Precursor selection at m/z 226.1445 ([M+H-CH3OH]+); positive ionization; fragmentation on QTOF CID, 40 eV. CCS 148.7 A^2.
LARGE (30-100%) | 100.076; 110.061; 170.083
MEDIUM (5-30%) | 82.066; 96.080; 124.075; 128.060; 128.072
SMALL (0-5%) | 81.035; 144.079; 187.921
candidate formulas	C14H19N5 (-2.4 ppm), C13H23NO4 (+2.8 ppm), C11H20FN5O (-6.8 ppm), C14H24FNS (+8.1 ppm), C13H24ClN3 (-9.5 ppm)
formula	C13H23NO4
smiles	COCC1(C(=O)O)CCCN1C(=O)CC(C)(C)C
